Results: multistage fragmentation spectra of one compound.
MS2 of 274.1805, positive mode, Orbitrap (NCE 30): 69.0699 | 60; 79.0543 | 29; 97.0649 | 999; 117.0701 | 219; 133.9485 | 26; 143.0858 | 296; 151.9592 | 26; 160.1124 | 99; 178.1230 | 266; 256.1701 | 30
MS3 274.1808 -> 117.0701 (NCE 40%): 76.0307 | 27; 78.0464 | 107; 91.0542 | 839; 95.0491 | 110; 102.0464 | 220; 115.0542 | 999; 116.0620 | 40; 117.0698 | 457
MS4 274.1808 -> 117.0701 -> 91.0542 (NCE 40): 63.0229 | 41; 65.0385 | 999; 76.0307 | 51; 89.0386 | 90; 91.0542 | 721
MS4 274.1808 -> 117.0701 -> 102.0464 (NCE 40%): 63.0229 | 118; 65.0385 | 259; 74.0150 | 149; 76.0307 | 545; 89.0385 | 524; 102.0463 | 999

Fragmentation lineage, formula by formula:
C17H24NO2+ -(C8H15NO2)-> C9H9+ -(C2H2)-> C7H7+
C17H24NO2+ -(C8H15NO2)-> C9H9+ -(CH3)-> C8H6+
{"adduct": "[M+H]+", "formula": "C17H23NO2", "smiles": "CC1(C)CC1C(=O)NCC1CCC(c2ccccc2)O1"}
